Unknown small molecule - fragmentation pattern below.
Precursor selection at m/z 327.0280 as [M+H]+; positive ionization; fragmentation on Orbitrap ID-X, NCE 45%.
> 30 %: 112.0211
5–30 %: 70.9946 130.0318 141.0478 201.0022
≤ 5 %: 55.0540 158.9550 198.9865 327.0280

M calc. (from [M+H]+): 327.0280 - 1.0073 = 326.0207 Da
The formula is C12H15BrN4S (+2.0 ppm, RDBE 7).
Going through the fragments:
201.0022 C7H10BrN2+, loss of C5H6N2S
198.9865 C7H8BrN2+, loss of C5H8N2S
141.0478 C6H9N2S+, loss of C6H7BrN2
112.0211 C5H6NS+, loss of C7H10BrN3
Bond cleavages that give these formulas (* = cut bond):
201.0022 *CC(C*)Cn1cc(Br)cn1
198.9865 *CC(C*)Cn1cc(Br)cn1
112.0211 *Cc1csc(C)n1
Hit: 4-({3-[(4-bromo-1H-pyrazol-1-yl)methyl]azetidin-1-yl}methyl)-2-methyl-1,3-thiazole, C12H15BrN4S, c1(C)nc(CN2CC(Cn3cc(Br)cn3)C2)cs1
